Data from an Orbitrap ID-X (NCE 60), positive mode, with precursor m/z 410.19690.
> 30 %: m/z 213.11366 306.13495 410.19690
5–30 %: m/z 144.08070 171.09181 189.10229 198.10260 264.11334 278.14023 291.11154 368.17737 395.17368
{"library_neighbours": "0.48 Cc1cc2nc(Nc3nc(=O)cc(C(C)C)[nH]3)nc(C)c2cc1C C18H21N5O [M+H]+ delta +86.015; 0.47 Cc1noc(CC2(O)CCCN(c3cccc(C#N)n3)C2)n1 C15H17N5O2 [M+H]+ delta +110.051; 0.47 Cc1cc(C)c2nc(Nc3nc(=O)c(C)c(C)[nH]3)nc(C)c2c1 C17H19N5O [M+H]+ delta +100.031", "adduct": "[M+H]+", "formula": "C25H23N5O", "fragments": "395.17368 C24H21N5O+, 306.13495 C17H16N5O+, 278.14023 C16H16N5+, 198.10260 C12H12N3+, 171.09181 C11H11N2+", "smiles": "CCc1ccc2nc(Nc3ncc4c(n3)CC(c3ccccc3)CC4=O)nc(C)c2c1"}
